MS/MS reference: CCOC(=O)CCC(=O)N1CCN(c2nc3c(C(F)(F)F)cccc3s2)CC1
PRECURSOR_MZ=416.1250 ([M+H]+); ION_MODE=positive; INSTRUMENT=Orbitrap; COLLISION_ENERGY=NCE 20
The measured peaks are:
M/Z,I
101.0230,12.8
129.0543,28.3
288.0779,6.1
342.0881,3.1
370.0827,100.0
396.1185,4.2
416.1246,63.6
